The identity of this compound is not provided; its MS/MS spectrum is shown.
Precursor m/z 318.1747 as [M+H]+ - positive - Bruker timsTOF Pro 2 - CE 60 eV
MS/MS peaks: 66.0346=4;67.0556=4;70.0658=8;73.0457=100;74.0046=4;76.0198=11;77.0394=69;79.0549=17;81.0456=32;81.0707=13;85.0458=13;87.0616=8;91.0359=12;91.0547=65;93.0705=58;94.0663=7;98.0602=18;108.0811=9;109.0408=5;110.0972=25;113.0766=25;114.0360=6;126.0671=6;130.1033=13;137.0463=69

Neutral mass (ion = [M+H]+): 318.1747 - 1.0073 = 317.1674 Da.
Note: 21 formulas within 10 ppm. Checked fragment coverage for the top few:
C15H25ClFN3O +1.3 ppm, 86%
C14H25FN3O2P +1.8 ppm, 86%
C13H21F2N5O2 +3.4 ppm, 99%
C13H24FN5OS -3.6 ppm, 97%
C16H20FN5O +7.0 ppm, 97%
C13H21F2N5O2 accounts for m/z 91.0359 as C4H5F2+, something the runner-up C16H20FN5O cannot do.
C13H21F2N5O2 (+3.4 ppm, RDBE 5) gives the best fit to the product ions.
Reading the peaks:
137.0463 C5H5N4O+, loss of C8H17F2NO
113.0766 C7H10F+, loss of C6H12FN5O2
110.0972 C7H12N+, loss of C6H10F2N4O2
98.0602 C5H8NO+, loss of C8H14F2N4O
73.0457 C4H6F+, loss of C9H16FN5O2
Identification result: 4,4-difluoro-N-{[5-(methoxymethyl)-4H-1,2,4-triazol-3-yl]methyl}-3,5-dimethylpiperidine-1-carboxamide (C13H21F2N5O2) with SMILES C1(C)CN(C(=O)NCc2nnc(COC)[nH]2)CC(C)C1(F)F.
